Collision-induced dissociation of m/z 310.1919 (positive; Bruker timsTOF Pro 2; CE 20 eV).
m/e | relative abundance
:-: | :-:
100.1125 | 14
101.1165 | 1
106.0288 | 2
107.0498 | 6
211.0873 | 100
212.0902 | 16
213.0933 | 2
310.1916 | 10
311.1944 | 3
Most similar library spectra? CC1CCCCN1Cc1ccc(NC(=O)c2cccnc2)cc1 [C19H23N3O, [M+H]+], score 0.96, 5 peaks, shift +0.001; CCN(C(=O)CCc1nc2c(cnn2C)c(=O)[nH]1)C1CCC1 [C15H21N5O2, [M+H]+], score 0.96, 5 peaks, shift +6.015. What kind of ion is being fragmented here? [M+H]+. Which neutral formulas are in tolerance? C19H23N3O (+1.7 ppm), C17H28NO2P (-3.7 ppm), C14H29FNO3P (-7.4 ppm), C12H28N3O4P (+9.3 ppm); 16 CHNOPSFCl formulas within 10 ppm. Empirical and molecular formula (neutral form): C19H23N3O. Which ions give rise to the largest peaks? 211.0873 C13H11N2O+; 100.1125 C6H14N+. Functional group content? amide, tertiary amine, benzene ring, pyridine, piperidine. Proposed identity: N-{4-[(2-methylpiperidin-1-yl)methyl]phenyl}pyridine-4-carboxamide. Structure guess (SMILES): CC1CCCCN1Cc1ccc(NC(=O)c2ccncc2)cc1.
